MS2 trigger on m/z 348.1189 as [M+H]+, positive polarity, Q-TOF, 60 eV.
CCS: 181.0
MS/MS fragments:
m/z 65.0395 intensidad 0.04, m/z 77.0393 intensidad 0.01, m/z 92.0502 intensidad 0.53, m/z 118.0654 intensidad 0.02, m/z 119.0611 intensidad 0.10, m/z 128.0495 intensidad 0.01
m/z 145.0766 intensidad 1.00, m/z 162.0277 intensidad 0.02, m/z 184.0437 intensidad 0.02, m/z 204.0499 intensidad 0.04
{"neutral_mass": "347.1106", "formula": "C15H12F3N7", "fragments": "204.0499 C6H5F3N5+; 145.0766 C9H9N2+; 119.0611 C7H7N2+", "smiles": "CC(Nc1cc(C(F)(F)F)nc2ncnn12)c1nc2ccccc2[nH]1"}
